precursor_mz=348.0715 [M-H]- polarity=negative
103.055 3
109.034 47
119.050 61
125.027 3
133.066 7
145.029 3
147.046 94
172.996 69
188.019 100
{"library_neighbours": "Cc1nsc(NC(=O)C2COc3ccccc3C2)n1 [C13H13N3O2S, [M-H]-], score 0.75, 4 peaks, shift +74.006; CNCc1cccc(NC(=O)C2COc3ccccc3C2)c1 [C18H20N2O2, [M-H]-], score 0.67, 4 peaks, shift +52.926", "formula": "C17H16FNO4S", "groups": "amide; sulfone; benzene ring; aryl fluoride", "smiles": "CS(=O)(=O)c1ccc(NC(=O)C2COc3ccccc3C2)cc1F", "name": "N-(3-fluoro-4-methanesulfonylphenyl)-3,4-dihydro-2H-1-benzopyran-3-carboxamide", "instrument": "Bruker timsTOF Pro 2", "collision_energy": "40 eV", "ccs": "182.9"}
